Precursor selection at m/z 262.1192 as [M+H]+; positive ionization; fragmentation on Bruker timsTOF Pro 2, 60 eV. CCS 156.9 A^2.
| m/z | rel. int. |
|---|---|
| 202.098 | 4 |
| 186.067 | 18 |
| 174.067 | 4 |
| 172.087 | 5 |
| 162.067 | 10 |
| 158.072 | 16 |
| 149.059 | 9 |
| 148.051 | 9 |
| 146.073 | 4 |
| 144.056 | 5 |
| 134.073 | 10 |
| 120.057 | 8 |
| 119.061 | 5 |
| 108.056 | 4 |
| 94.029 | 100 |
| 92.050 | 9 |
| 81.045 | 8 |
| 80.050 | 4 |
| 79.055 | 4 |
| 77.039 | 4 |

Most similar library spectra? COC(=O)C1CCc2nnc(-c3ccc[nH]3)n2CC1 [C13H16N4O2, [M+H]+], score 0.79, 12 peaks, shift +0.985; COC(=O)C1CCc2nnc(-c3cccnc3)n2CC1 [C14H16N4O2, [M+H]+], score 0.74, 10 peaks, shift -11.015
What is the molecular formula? C13H15N3O3
Q: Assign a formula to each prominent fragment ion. 186.067 C10H8N3O+; 162.067 C8H8N3O+; 158.072 C9H8N3+; 148.051 C7H6N3O+; 134.073 C7H8N3+
Please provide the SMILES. COC(=O)C1CCc2nnc(-c3ccoc3)n2CC1
